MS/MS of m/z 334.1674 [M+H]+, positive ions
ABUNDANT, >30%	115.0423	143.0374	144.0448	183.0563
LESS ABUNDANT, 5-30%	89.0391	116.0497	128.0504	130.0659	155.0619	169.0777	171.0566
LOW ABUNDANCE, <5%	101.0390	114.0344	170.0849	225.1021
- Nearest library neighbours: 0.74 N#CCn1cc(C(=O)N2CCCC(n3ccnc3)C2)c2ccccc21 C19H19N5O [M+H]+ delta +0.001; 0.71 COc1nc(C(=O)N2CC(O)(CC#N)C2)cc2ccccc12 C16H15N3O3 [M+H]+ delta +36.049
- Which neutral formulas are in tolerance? C16H28FNOS2 (+1.5 ppm), C17H24N3O2P (-1.5 ppm), C19H19N5O (+3.5 ppm), C15H24FNO6 (+4.1 ppm), C10H22F3N5O4 (-6.8 ppm); 33 CHNOPSFCl formulas within 10 ppm
- So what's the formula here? C19H19N5O
- What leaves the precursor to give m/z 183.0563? C8H13N3
- SMILES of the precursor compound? N#CCn1c(C(=O)N2CCCC2Cn2cccn2)cc2ccccc21
- Instrument: Bruker timsTOF Pro 2
- Energy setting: 60 eV
- Collision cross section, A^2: 176.4
